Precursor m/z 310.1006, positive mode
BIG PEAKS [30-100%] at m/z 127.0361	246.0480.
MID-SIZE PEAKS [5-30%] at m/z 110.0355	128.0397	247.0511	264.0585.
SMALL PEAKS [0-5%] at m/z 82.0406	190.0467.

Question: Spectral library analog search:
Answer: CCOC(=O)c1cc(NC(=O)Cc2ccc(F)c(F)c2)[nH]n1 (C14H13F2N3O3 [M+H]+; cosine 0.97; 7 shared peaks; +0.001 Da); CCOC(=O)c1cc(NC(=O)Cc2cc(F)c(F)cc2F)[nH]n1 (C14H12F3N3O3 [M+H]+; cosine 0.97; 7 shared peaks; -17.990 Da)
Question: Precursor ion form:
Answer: [M+H]+
Question: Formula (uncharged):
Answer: C14H13F2N3O3
Question: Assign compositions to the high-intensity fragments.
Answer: 264.0585 C12H8F2N3O2+; 246.0480 C12H6F2N3O+; 127.0361 C7H5F2+
Question: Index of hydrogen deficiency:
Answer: 9
Question: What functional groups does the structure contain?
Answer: ester; amide; benzene ring; pyrazole; aryl fluoride
Question: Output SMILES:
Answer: CCOC(=O)c1cc(NC(=O)Cc2cccc(F)c2F)[nH]n1
Question: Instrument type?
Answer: Bruker timsTOF Pro 2
Question: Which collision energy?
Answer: 40 eV
Question: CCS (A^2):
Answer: 171.0
